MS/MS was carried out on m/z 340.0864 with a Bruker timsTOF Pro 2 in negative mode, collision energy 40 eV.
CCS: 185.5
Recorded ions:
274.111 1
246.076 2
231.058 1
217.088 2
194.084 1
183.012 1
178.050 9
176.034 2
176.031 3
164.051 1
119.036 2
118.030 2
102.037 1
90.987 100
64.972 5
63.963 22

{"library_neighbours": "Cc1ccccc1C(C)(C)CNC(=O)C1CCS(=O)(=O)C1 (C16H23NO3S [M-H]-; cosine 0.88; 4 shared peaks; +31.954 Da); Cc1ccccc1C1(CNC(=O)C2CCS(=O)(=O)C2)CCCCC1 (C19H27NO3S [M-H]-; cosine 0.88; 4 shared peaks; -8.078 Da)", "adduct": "[M-H]-", "formula": "C15H19NO6S", "smiles": "COC(=O)c1cc(CNC(=O)C2CCS(=O)(=O)C2)ccc1OC"}
